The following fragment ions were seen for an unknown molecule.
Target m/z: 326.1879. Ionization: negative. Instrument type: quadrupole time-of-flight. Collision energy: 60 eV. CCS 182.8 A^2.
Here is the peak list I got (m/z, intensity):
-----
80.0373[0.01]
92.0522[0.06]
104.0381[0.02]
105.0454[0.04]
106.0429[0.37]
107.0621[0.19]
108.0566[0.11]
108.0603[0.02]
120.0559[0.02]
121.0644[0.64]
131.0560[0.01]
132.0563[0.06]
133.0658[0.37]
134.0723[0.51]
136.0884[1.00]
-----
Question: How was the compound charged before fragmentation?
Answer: [M-H]-
Question: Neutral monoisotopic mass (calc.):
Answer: 327.1947
Question: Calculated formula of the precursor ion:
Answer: C19H24N3O2-
Question: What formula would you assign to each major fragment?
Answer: 136.0884 C7H10N3-, 134.0723 C7H8N3-, 133.0658 C9H9O-, 121.0644 C8H9O-, 106.0429 C5H4N3-
Question: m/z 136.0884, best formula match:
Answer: C7H10N3-
Question: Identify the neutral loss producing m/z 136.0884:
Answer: C12H14O2
Question: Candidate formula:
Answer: C19H25N3O2
Question: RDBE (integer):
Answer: 9
Question: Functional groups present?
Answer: amide; methoxy; benzene ring; pyrazole
Question: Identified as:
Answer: 4-(3-methoxyphenyl)-3-methyl-N-{2-methyl-2H,4H,5H,6H-cyclopenta[c]pyrazol-3-yl}butanamide
Question: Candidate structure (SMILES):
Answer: COc1cccc(CC(C)CC(=O)Nc2c3c(nn2C)CCC3)c1
